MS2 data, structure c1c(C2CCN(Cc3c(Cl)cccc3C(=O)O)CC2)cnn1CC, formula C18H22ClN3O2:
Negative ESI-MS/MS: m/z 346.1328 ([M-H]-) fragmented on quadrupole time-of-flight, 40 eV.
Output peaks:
m/z | 相対強度 | 帰属
274.1119 | 100 | C15H17ClN3-
302.1428 | 10 | C17H21ClN3-
124.0892 | 8 | 
121.0778 | 8 | C7H9N2-
162.1030 | 7 | C9H12N3-
210.1404 | 5 | 
261.0145 | 3 | 
CCS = 182.2
